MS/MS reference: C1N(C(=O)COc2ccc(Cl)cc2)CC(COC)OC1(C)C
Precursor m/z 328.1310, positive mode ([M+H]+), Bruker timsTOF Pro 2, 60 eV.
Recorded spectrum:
major (>30%): 111.000 | moderate (5-30%): 72.081	75.023	77.039	82.065	84.081	86.097	94.065	96.081	108.081	110.060	113.015	114.092	139.006	141.011	144.102
